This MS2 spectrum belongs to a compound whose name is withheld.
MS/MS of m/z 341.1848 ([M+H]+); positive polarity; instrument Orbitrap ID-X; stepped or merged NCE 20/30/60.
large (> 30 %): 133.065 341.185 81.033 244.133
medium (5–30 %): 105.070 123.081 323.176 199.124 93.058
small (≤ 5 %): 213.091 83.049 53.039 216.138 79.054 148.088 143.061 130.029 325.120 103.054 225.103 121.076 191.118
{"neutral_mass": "340.1787", "precursor_ion": "C20H25N2O3+", "fragments": "244.133 C15H18NO2+; 133.065 C9H9O+; 81.033 C5H5O+", "formula": "C20H24N2O3", "rdbe": "10", "groups": "amide, benzene ring, piperidine, furan", "smiles": "Cc1cc(C)cc(C(=O)N2CCCC(C(=O)NCc3ccco3)C2)c1", "name": "1-(3,5-DIMETHYLBENZOYL)-N-[(FURAN-2-YL)METHYL]PIPERIDINE-3-CARBOXAMIDE"}
